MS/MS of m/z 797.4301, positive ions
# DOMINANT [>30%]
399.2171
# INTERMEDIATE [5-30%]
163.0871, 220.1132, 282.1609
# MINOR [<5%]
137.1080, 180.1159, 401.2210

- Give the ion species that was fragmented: [2M+H]+
- Formula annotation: C25H26N4O
- Annotation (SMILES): c1ccc(C(CNC(=O)N(CC)Cc2ccncc2)c2c[nH]c3ccccc23)cc1
- MS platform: Bruker timsTOF Pro 2
- Which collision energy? 40 eV
- Collision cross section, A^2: 281.8
